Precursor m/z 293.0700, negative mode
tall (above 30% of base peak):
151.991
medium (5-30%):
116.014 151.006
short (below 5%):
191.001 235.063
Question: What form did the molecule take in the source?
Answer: [M-H]-
Question: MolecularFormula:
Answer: C14H15ClN2O3
Question: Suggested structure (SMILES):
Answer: N#Cc1ccc(OCC(=O)NCC2CCCO2)cc1Cl
Question: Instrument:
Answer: Bruker timsTOF Pro 2
Question: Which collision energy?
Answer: 40 eV
Question: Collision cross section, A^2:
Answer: 167.3
